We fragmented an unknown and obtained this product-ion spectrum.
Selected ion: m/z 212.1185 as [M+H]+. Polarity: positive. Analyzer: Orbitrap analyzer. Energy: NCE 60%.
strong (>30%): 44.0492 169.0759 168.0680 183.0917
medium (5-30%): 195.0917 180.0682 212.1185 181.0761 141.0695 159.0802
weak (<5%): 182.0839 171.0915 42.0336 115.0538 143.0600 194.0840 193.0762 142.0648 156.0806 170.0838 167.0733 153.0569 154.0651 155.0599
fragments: 195.0917 C13H11N2+, 183.0917 C12H11N2+, 169.0759 C11H9N2+, 168.0680 C11H8N2+, 44.0492 C2H6N+
formula: C13H13N3
rdbe: 9
groups: secondary amine; benzene ring; piperidine
smiles: c1c2c(cc3nccnc13)C1CNCC2C1
name: Varenicline
